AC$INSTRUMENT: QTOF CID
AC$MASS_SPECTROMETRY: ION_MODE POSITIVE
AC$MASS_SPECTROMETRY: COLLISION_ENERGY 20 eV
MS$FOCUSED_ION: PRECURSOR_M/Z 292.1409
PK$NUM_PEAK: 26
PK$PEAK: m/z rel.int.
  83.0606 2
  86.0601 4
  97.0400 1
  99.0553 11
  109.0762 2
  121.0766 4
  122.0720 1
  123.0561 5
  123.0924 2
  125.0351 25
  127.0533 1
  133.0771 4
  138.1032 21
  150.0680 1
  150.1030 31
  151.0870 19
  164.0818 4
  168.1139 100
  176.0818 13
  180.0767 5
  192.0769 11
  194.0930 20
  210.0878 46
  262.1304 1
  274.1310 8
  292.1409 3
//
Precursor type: [M+H]+. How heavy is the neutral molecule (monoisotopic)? 291.1331. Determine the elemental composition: C13H17N5O3. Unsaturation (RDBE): 8. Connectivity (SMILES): Cc1cc(NC(=O)NC2CCOC2c2cnn(C)c2)no1.
